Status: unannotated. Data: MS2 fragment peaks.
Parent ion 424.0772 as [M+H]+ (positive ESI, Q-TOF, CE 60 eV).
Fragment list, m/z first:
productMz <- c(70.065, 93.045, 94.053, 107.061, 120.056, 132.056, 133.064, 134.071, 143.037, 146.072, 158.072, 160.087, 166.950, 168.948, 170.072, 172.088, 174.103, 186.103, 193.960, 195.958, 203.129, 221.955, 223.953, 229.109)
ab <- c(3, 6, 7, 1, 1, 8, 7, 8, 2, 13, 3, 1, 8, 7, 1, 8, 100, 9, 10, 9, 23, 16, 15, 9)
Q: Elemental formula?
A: C20H18BrN5O
Q: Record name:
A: 5-bromo-2-(3-{[1,2,4]triazolo[4,3-a]pyridin-3-yl}piperidine-1-carbonyl)-1H-indole
Q: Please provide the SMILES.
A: O=C(c1cc2cc(Br)ccc2[nH]1)N1CCCC(c2nnc3ccccn23)C1
